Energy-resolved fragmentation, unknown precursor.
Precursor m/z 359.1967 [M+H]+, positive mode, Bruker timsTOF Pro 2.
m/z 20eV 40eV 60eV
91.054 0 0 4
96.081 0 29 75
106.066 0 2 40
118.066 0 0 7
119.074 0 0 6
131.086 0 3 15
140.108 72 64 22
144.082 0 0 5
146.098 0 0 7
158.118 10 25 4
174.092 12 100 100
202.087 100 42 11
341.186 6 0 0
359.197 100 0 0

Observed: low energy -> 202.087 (C12H12NO2+) base peak; high energy -> 174.092 (C11H12NO+) base peak.
Product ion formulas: 202.087 C12H12NO2+; 174.092 C11H12NO+; 158.118 C8H16NO2+; 140.108 C8H14NO+; 131.086 C10H11+; 106.066 C7H8N+; 96.081 C6H10N+
Q: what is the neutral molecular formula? C20H26N2O4
Annotated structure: O=C(O)CCC1CCCN(C(=O)Cc2ccc(N3CCCC3=O)cc2)C1
What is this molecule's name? 3-(1-{2-[4-(2-oxopyrrolidin-1-yl)phenyl]acetyl}piperidin-3-yl)propanoic acid
